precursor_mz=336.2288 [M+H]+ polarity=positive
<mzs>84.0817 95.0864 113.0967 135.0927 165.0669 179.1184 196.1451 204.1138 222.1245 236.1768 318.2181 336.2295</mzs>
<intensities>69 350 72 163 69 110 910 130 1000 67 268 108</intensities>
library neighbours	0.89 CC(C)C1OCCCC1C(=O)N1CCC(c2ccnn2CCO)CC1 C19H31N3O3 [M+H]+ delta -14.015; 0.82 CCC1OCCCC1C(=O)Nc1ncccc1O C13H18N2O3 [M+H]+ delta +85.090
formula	C18H29N3O3
smiles	CCC1OCCCC1C(=O)N1CCC(c2ccnn2CCO)CC1
instrument	Bruker timsTOF Pro 2
collision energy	40 eV
ccs	184.4
